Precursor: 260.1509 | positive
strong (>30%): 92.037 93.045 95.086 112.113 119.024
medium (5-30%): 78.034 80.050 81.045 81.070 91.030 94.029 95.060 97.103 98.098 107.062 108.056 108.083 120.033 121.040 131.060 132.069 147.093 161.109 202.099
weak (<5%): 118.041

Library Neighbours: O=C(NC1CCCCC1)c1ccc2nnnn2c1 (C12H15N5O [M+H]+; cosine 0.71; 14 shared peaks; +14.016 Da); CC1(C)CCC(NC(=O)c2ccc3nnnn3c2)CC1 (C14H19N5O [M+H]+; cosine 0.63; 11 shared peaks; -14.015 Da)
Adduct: [M+H]+
Neutral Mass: 259.1433
Candidate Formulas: C13H17N5O (+1.2 ppm), C12H22ClN3O (-5.9 ppm), C8H17F4N5 (+6.2 ppm), C12H21NO5 (+6.4 ppm), C7H19F2N5O3 (-7.6 ppm); 8 CHNOPSFCl formulas within 10 ppm
Formula: C13H17N5O
Name: 2,2,5-trimethyl-1-{[1,2,3,4]tetrazolo[1,5-a]pyridine-6-carbonyl}pyrrolidine
Smiles: O=C(c1ccc2nnnn2c1)N1C(C)CCC1(C)C
Instrument: Bruker timsTOF Pro 2
Collision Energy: 40 eV
Ccs: 162.4
